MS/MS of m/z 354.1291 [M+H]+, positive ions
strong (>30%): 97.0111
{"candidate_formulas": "C10H20ClN7O5 (+1.1 ppm), C16H20FN3O3S (+2.5 ppm), C12H24F4NO2PS (+4.7 ppm); 81 CHNOPSFCl formulas within 10 ppm", "formula": "C16H20FN3O3S", "precursor_ion": "C16H21FN3O3S+", "fragments": "97.0111 C5H5S+", "smiles": "COc1cc(C(=O)N(C)CC2CC(F)CN2Cc2cccs2)on1", "instrument": "Bruker timsTOF Pro 2", "collision_energy": "40 eV", "ccs": "177.4"}
